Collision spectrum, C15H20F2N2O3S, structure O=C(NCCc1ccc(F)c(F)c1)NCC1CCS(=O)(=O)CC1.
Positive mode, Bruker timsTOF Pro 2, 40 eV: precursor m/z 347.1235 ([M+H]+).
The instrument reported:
large [> 30 %]: 81.0699 [C6H9+]; 141.0515 [C8H7F2+]; 147.0479 [C6H11O2S+]. medium [5–30 %]: 79.0543 [C6H7+]; 149.0453; 164.0747 [C6H14NO2S+]. small [≤ 5 %]: 83.0858 [C6H11+]; 101.0389 [C8H5+]; 121.0452 [C8H6F+]; 158.0787 [C8H10F2N+].
